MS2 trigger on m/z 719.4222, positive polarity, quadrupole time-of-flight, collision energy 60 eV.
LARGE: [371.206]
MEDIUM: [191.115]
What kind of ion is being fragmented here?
[2M+Na]+
Formula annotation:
C18H28N4O3
Functional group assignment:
amide; urea
Structural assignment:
Cc1noc(C)c1C(C)CNC(=O)N1CCCN(C(=O)C2CC2)CC1
Structure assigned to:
4-cyclopropanecarbonyl-N-[2-(3,5-dimethyl-1,2-oxazol-4-yl)propyl]-1,4-diazepane-1-carboxamide
